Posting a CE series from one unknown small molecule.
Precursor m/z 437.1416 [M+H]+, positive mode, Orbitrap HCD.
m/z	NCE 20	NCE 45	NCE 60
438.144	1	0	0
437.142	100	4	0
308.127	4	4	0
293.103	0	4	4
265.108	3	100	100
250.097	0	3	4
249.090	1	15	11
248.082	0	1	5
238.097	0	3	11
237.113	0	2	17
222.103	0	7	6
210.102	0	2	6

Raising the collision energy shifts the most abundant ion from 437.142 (C23H19F2N4O3+) to 265.108 (C15H13N4O+).
{"formula": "C23H18F2N4O3", "smiles": "O=C(COc1ccc(F)c(F)c1)N1CCc2c(nc3cc(-c4ccccc4)[nH]n3c2=O)C1"}
